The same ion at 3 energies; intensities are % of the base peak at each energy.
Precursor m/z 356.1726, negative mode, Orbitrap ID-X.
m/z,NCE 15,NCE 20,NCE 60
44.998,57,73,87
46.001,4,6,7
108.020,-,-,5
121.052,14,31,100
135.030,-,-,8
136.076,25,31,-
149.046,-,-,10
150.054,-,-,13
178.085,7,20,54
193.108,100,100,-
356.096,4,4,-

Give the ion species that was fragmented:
[M-H]-
Which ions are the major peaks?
178.085 C8H10N4O-, 150.054 C6H6N4O-, 149.046 C6H5N4O-, 136.076 C8H10NO-
What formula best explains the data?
C18H23N5O3
Which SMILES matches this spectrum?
COc1ccc(NC(=O)Nc2cnc(OC)nc2N2CCCC2)c(C)c1
